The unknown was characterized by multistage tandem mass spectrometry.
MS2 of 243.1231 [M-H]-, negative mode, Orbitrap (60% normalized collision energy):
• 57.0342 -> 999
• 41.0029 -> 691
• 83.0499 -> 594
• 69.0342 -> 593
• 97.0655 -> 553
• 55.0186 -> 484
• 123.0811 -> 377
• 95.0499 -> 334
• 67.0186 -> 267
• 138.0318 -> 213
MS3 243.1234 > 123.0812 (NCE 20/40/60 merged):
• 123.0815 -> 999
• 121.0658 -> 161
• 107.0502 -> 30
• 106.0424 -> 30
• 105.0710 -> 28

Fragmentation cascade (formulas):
C12H19O5- -(C4H8O4)-> C8H11O-
Assigned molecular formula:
C12H20O5
What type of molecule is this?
Organic acids and derivatives > Hydroxy acids and derivatives > Medium-chain hydroxy acids and derivatives
SMILES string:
C=C(C(=O)O)C(CCCCC(C)O)C(=O)OC
Substance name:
8-hydroxy-3-methoxycarbonyl-2-methylidenenonanoic acid
